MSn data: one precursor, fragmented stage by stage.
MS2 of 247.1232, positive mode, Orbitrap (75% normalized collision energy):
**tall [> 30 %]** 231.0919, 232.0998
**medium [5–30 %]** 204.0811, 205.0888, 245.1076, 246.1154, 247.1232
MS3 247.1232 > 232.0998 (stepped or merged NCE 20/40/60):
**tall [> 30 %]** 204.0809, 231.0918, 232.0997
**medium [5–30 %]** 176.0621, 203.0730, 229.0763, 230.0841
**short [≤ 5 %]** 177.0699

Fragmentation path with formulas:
C17H15N2+ -(CH3)-> C16H12N2+
{"adduct": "[M+H]+", "formula": "C17H14N2", "np_class": "Alkaloids > Tryptophan alkaloids > Carboline alkaloids", "smiles": "Cc1c2ccncc2c(C)c2c1[nH]c1ccccc12", "name": "ellipticine"}
